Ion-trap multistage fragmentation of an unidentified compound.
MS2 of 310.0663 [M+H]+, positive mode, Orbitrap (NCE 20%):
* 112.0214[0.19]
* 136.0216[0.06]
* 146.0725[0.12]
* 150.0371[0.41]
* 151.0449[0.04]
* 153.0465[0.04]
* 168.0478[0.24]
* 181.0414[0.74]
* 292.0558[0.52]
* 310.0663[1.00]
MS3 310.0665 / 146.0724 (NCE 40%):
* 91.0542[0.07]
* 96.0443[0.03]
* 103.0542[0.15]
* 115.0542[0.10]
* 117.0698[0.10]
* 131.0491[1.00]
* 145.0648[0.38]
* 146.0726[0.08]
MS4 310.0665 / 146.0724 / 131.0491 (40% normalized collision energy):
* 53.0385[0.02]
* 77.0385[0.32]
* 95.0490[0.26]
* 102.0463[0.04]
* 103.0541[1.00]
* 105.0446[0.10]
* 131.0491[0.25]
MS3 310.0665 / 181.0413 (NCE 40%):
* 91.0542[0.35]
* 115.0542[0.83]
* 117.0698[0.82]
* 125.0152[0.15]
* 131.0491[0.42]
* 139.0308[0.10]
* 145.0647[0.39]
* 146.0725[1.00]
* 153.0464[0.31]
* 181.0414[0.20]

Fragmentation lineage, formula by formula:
C15H17ClNO2S+, minus C5H7NOS gives C10H10ClO+
- Anyone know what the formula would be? C15H16ClNO2S
- What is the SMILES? Cc1cc(OCC(O)CSc2ccccn2)ccc1Cl
